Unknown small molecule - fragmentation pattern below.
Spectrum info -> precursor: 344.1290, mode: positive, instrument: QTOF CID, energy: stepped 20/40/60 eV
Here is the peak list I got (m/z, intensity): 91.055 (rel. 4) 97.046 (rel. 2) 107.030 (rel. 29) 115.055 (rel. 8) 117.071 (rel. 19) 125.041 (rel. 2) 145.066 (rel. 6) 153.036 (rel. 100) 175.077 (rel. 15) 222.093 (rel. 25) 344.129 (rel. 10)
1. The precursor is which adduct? [M+H]+
2. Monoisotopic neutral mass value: 343.1220
3. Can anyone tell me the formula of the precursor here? C19H19FNO4+
4. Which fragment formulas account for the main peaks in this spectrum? 222.093 C12H13FNO2+; 153.036 C8H6FO2+; 107.030 C7H4F+
5. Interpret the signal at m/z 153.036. C8H6FO2+
6. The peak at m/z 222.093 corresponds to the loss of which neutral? C7H6O2
7. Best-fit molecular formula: C19H18FNO4
8. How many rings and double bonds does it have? 11
9. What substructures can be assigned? amide, alcohol, benzene ring, pyrrolidine, aryl fluoride
10. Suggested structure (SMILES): O=C(c1ccc(CO)c(F)c1)N1CCCC1c1ccc2c(c1)OCO2
